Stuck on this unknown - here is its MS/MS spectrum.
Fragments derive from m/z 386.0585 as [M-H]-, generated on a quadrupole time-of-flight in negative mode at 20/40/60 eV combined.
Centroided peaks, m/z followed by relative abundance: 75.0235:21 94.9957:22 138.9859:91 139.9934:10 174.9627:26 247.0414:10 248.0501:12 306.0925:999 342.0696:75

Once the [M-H]- adduct is accounted for, M = 386.0585 + 1.0073 = 387.0658 Da.
Accurate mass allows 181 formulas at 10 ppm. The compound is C15H18ClN3O5S (+0.5 ppm, 8 rings plus double bonds).
Assign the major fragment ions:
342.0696 C14H17ClN3O3S-, loss of carbon dioxide (CO2)
306.0925 C14H16N3O3S-, loss of CHClO2
138.9859 C6H3O2S-, loss of C9H14ClN3O3
Compound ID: 2-chloro-4-{[1-(2-methoxyethyl)-3,5-dimethyl-1H-pyrazol-4-yl]sulfamoyl}benzoic acid; molecular formula C15H18ClN3O5S; SMILES COCCn1nc(C)c(NS(=O)(=O)c2ccc(C(=O)O)c(Cl)c2)c1C
